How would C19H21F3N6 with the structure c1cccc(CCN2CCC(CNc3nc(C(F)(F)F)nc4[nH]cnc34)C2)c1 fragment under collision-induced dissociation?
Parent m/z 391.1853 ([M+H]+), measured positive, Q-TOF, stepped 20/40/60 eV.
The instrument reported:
|n|mz|intensity|assignment|
|:---|:---|:---|:---|
|1|77.0384|74|C6H5+|
|2|79.0541|93|C6H7+|
|3|103.0546|81|C8H7+|
|4|105.0702|697|C8H9+|
|5|186.1282|46|C13H16N+|
|6|188.1437|60|C13H18N+|
|7|216.0494|62|C7H5F3N5+|
|8|391.1859|999|C19H22F3N6+|
